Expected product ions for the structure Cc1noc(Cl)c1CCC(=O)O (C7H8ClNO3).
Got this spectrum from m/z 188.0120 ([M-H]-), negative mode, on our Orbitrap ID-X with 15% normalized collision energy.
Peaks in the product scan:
67.0184=0.66 "C4H3O-"
108.0451=1.00 "C6H6NO-"
152.0346=0.82 "C7H6NO3-"
188.0113=0.79 "C7H7ClNO3-"
